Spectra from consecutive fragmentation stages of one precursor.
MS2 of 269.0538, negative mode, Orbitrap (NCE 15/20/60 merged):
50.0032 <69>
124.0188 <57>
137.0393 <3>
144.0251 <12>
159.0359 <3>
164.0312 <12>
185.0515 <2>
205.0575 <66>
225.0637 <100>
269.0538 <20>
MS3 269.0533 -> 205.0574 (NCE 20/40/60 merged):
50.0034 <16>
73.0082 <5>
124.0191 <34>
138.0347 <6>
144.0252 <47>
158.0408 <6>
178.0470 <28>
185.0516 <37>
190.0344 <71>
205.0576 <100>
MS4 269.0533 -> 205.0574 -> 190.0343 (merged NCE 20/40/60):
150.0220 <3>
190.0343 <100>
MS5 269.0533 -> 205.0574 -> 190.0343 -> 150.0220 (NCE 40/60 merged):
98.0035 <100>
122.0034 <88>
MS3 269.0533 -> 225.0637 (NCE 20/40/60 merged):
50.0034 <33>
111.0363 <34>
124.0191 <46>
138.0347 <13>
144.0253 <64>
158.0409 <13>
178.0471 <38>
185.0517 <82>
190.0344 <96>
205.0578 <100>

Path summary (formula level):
C12H8F3N2O2- -(CHFO2)-> C11H7F2N2- -(CH3)-> C10H4F2N2- -(F2H2)-> C10H2N2-
C12H8F3N2O2- -(CO2)-> C11H8F3N2-
adduct: [M-H]-
formula: C12H9F3N2O2
smiles: Cc1nn(-c2cccc(F)c2)c(C(F)F)c1C(=O)O
